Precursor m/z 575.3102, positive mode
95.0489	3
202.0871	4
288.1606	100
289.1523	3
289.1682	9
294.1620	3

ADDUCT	[2M+H]+
FORMULA	C17H21NO3
FRAGMENTS	288.1606 C17H22NO3+, 202.0871 C12H12NO2+, 95.0489 C6H7O+
SMILES	COc1cccc(C2CC(O)CN2C(=O)C=C2CCC2)c1
INSTRUMENT	Bruker timsTOF Pro 2
COLLISION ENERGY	40 eV
CCS	237.8
